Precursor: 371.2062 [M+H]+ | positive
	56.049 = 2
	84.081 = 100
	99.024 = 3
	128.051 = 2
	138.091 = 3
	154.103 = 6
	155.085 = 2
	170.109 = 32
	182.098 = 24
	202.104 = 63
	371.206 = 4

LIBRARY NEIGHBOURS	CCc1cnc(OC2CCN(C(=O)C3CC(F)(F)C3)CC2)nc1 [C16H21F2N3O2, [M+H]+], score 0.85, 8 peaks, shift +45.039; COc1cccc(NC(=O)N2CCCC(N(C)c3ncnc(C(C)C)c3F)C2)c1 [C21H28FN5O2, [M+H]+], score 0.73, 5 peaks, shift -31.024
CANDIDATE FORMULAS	C18H25F3N4O (+2.4 ppm), C20H34O2S2 (-3.0 ppm), C20H31FO3S (+3.1 ppm); 29 CHNOPSFCl formulas within 5 ppm
FORMULA	C18H25F3N4O
FRAGMENTS	202.104 C10H14F2NO+; 182.098 C10H13FNO+; 170.109 C8H13FN3+; 154.103 C9H13FN+; 84.081 C5H10N+
SMILES	CC(C)c1ncnc(N(C)C2CCCN(C(=O)C3CC(F)(F)C3)C2)c1F
INSTRUMENT	Orbitrap ID-X
COLLISION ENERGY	45% (normalized)
